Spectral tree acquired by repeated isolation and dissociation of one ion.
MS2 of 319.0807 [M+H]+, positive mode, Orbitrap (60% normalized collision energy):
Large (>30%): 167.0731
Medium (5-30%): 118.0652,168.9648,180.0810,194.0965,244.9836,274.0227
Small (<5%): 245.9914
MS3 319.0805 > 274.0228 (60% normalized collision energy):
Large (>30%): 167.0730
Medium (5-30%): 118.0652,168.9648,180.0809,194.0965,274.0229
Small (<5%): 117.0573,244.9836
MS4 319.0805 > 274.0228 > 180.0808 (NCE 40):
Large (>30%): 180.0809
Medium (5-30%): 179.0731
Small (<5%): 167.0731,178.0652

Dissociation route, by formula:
C16H20BrN2+ -(C2H7N)-> C14H13BrN+ -(CH3Br)-> C13H10N+
Which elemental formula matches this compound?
C16H19BrN2
Please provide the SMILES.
CN(C)CCC(c1ccc(Br)cc1)c1ccccn1
Substance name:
Brompheniramine
